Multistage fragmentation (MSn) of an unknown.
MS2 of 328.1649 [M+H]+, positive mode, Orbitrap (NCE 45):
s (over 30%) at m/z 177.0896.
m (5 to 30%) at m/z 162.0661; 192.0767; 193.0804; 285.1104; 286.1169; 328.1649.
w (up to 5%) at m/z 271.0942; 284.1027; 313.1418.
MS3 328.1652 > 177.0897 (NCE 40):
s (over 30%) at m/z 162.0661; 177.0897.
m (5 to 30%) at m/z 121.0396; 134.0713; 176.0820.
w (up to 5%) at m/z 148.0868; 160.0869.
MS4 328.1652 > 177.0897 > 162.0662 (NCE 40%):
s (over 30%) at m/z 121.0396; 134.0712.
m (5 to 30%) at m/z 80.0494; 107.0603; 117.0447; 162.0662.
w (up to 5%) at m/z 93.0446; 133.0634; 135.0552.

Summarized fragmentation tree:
C18H22N3O3+ -(C9H11O2)-> C9H11N3O+ -(CH3)-> C8H8N3O+
MolecularFormula: C18H21N3O3. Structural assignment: CCCOc1cccc(Oc2cc3c(cc2N)n(C)c(=O)n3C)c1.
